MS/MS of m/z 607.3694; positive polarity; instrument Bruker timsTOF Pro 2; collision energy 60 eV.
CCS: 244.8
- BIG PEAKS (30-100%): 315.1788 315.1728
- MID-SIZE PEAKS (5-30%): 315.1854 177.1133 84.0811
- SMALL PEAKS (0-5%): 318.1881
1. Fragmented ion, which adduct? [2M+Na]+
2. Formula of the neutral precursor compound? C15H24N4O2
3. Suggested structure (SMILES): n1[nH]cc(C(=O)N(CC(N)=O)C(C)C)c1C1CCCCC1
